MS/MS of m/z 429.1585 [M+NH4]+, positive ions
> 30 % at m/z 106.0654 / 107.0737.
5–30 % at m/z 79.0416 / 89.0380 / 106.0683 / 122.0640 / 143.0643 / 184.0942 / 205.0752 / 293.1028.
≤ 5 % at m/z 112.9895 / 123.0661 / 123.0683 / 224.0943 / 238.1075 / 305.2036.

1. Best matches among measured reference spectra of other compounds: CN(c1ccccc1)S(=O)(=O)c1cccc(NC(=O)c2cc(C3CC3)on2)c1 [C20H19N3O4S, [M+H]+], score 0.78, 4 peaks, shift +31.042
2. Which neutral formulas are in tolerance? C16H19ClF5N5 (-0.6 ppm), C21H21N3O4S (-1.5 ppm), C13H29Cl2FN3O4P (-2.4 ppm), C14H23FN3O8P (+9.7 ppm); 179 CHNOPSFCl formulas within 10 ppm
3. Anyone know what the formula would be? C21H21N3O4S
4. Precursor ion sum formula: C21H25N4O4S+
5. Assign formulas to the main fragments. 143.0643 C6H11N2S+; 107.0737 C7H9N+; 106.0654 C7H8N+; 89.0380 C7H5+; 79.0416 C5H5N+
6. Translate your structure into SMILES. Cc1cccc(NS(=O)(=O)c2cc(NC(=O)c3cc(C4CC4)on3)ccc2C)c1
7. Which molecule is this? 5-cyclopropyl-N-{4-methyl-3-[(3-methylphenyl)sulfamoyl]phenyl}-1,2-oxazole-3-carboxamide
8. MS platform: Bruker timsTOF Pro 2
9. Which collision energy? 60 eV
10. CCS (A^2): 290.3
